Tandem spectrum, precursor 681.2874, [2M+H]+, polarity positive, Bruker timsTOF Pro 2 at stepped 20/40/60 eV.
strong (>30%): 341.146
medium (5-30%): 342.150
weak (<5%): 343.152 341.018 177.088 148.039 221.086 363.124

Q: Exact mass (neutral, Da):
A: 340.1399
Q: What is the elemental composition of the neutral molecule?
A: C17H19F3N2O2
Q: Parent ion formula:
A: C34H39F6N4O4+
Q: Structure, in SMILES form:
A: NC(=O)c1cccc(C(=O)N2C3CCC2CC(CC(F)(F)F)C3)c1
